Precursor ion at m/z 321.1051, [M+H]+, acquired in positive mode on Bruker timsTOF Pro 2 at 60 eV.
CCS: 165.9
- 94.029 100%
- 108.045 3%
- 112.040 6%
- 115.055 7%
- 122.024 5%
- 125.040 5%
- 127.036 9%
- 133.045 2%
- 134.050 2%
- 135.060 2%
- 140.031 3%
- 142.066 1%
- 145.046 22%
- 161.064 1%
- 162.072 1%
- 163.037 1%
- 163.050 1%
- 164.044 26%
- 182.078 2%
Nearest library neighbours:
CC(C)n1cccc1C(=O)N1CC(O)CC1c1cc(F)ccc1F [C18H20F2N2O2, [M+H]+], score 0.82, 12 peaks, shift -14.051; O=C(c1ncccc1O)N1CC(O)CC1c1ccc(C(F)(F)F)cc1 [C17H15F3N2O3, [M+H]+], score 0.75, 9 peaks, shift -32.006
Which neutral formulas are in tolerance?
C8H16ClF3N6O2 (+0.9 ppm), C16H14F2N2O3 (+1.8 ppm), C14H11F3N6 (-6.0 ppm), C11H20F3O5P (-6.9 ppm); 70 CHNOPSFCl formulas within 10 ppm
Best-fit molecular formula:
C16H14F2N2O3
Q: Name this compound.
2-[2-(2,5-difluorophenyl)-4-hydroxypyrrolidine-1-carbonyl]pyridin-3-ol
Translate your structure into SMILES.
c1(C2CC(O)CN2C(=O)c2ncccc2O)cc(F)ccc1F
